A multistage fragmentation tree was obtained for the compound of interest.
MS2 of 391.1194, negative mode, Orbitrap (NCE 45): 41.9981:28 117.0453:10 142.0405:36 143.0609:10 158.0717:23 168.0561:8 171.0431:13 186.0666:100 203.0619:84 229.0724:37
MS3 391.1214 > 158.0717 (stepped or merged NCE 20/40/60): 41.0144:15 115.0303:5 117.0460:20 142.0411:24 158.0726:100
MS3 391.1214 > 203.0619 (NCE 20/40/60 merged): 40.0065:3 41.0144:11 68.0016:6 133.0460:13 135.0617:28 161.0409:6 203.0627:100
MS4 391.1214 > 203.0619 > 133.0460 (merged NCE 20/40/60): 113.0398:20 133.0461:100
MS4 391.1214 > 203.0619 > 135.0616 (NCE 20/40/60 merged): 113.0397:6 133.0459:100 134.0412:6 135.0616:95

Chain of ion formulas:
C21H16FN4O3- -(C12H8FNO3)-> C9H8N3-
C21H16FN4O3- -(C7H9FN2O3)-> C14H7N2-
Fragmented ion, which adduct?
[M-H]-
Elemental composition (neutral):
C21H17FN4O3
What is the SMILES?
CC1(c2cccc(-c3noc(C4CC4c4ccc(F)cc4)n3)c2)NC(=O)NC1=O
Q: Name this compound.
5-(3-{5-[2-(4-fluorophenyl)cyclopropyl]-1,2,4-oxadiazol-3-yl}phenyl)-5-methylimidazolidine-2,4-dione
